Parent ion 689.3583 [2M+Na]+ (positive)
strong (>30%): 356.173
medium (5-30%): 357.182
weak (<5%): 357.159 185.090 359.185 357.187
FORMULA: C21H23N3O
FRAGMENTS: 356.173 C21H23N3NaO+
INSTRUMENT: Bruker timsTOF Pro 2
COLLISION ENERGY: 60 eV
CCS: 261.1
